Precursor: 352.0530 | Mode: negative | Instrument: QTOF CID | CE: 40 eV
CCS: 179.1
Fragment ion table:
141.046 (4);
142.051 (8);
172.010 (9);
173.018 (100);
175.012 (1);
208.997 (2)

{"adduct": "[M-H]-", "formula": "C15H16ClN3O3S", "smiles": "O=C(Nc1cccnc1-c1ccc(Cl)s1)NC1(CO)CCOC1"}
